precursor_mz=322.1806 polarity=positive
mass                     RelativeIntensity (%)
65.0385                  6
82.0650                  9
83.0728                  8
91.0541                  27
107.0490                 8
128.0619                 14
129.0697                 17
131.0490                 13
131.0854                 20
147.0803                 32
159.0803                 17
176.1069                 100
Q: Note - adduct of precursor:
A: [M+H]+
Q: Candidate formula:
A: C21H23NO2
Q: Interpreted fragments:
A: 176.1069 C11H14NO+; 147.0803 C10H11O+; 91.0541 C7H7+
Q: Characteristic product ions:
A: 91.0541 = benzyl/tropylium
Q: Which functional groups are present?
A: amide, benzene ring, furan
Q: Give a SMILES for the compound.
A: O=C(CCCc1ccccc1)NCCCc1cc2ccccc2o1
Q: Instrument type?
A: Orbitrap ID-X, MSn scans merged into one pseudo-MS2
Q: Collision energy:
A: NCE 20/30/40/60 merged
